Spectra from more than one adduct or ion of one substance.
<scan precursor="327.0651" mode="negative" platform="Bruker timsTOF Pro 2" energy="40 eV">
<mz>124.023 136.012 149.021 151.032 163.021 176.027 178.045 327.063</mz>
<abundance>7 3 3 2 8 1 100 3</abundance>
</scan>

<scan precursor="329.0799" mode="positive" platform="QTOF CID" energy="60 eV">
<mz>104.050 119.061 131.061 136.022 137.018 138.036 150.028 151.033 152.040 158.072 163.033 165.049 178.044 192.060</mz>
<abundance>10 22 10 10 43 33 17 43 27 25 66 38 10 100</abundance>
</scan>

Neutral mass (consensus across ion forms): 328.0724 from 327.0651 as [M-H]-, 328.0726 from 329.0799 as [M+H]+
- What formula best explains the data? C12H11F3N6S
- Exercise: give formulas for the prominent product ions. from the [M+H]+ precursor, 192.060 C9H10N3S+, 165.049 C8H9N2S+, 163.033 C8H7N2S+, 151.033 C7H7N2S+, 150.028 C4H3F3N3+
- Output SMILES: Cc1sc2ncnc(NCc3nc(C(F)(F)F)n[nH]3)c2c1C
